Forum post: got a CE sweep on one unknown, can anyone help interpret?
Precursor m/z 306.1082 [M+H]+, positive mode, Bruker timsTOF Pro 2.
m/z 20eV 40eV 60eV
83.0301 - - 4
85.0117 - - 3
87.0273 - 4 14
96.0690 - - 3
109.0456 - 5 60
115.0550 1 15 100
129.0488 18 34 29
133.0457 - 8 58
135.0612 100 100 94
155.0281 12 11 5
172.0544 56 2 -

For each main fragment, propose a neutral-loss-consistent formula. 172.0544 C6H10N3OS+; 155.0281 C6H7N2OS+; 135.0612 C9H8F+; 133.0457 C9H6F+; 109.0456 C7H6F+
Give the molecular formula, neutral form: C15H16FN3OS
Can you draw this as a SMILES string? Cc1nc(NC(=O)NC2CCc3cc(F)ccc32)sc1C
What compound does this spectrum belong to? 3-(4,5-dimethyl-1,3-thiazol-2-yl)-1-(5-fluoro-2,3-dihydro-1H-inden-1-yl)urea
